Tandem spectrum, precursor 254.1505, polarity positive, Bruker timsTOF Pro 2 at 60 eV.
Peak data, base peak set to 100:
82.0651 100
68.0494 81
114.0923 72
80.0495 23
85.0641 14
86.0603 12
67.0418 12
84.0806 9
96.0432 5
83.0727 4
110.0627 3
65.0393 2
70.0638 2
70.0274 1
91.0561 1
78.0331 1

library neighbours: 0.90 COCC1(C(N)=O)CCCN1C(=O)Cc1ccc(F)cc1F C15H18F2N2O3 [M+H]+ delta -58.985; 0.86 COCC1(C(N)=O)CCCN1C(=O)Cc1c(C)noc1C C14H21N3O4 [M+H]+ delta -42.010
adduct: [M+H]+
candidate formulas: C9H20FN3O4 (-2.2 ppm), C12H19N3O3 (+2.3 ppm), C11H24ClNO3 (-4.9 ppm), C12H19F4N (-8.4 ppm), C12H22ClF2N (+9.2 ppm); 9 CHNOPSFCl formulas within 10 ppm
formula: C12H19N3O3
smiles: COCC1(C(N)=O)CCCN1Cc1conc1C
name: 2-(methoxymethyl)-1-[(3-methyl-1,2-oxazol-4-yl)methyl]pyrrolidine-2-carboxamide
